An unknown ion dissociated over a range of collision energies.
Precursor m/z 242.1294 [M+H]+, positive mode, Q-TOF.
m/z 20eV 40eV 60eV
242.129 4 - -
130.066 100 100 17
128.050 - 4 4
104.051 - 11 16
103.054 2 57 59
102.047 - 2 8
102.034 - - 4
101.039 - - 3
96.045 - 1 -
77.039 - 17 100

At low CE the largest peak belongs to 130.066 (C9H8N+); by high CE, 77.039 (C6H5+) is largest.
1. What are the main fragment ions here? 130.066 C9H8N+; 104.051 C7H6N+; 103.054 C8H7+; 77.039 C6H5+
2. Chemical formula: C14H15N3O
3. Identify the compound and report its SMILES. Cc1cc(CNCc2ccc(C#N)c(C)c2)on1
